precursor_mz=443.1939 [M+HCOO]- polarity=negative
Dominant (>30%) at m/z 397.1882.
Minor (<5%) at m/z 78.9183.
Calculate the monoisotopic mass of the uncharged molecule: 398.1954
Elemental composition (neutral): C21H26N4O4
For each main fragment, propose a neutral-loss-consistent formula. 397.1882 C21H25N4O4-
Losses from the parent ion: CH2O2 (formic acid from the adduct) to 397.1882
Translate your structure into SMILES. Cn1cc(C2C(CNC(=O)c3cccc(C(=O)O)c3)CC(=O)N2C(C)(C)C)cn1
Instrument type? Orbitrap ID-X
Which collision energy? NCE 15%
